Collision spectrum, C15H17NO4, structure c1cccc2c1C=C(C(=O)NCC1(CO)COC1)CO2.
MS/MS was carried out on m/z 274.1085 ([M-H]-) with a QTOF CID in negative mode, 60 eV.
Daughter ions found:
77.039 = 87 | 93.035 = 60 | 103.055 = 261 | 104.050 = 21 | 130.043 = 668 | 131.050 = 1000 | 132.058 = 20
Collision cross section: 166.4
